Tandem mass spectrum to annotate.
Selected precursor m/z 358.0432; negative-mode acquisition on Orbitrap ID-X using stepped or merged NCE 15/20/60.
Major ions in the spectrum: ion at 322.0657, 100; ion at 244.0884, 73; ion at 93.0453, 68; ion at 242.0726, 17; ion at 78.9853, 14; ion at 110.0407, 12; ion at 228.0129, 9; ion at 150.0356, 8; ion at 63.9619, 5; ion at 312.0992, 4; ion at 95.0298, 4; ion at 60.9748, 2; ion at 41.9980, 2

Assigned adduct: [M+Cl]-. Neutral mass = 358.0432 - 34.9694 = 323.0738 Da.
There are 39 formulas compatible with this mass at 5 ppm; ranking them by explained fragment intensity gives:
C14H14FN3O3S -0.6 ppm, 99%
C8H15FN7O2PS +2.6 ppm, 99%
C17H13N3O2S +2.9 ppm, 97%
Fragment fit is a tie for C14H14FN3O3S and C8H15FN7O2PS. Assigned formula C14H14FN3O3S (-0.6 ppm, RDBE 9).
My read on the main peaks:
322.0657 C14H13FN3O3S-, loss of hydrogen chloride (ClH)
244.0884 C13H11FN3O-, loss of CH3ClO2S
242.0726 C13H9FN3O-, loss of CH5ClO2S
150.0356 C8H5FNO-, loss of C6H9ClN2O2S
110.0407 C6H5FN-, loss of C8H9ClN2O3S
95.0298 C6H4F-, loss of C8H10ClN3O3S
93.0453 C5H5N2-, loss of C9H9ClFNO3S
78.9853 CH3O2S-, loss of C13H11ClFN3O
63.9619 O2S-, loss of C14H14ClFN3O
Fragment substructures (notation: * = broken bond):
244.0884 *N(CC(=O)Nc1cccnc1)c1cccc(F)c1
242.0726 *N(CC(=O)Nc1cccnc1)c1cccc(F)c1
150.0356 *C(=O)CN(*)c1cccc(F)c1
110.0407 *N(*)c1cccc(F)c1
Note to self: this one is N(C(=O)CN(c1cccc(F)c1)S(C)(=O)=O)c1cccnc1, C14H14FN3O3S.
Similar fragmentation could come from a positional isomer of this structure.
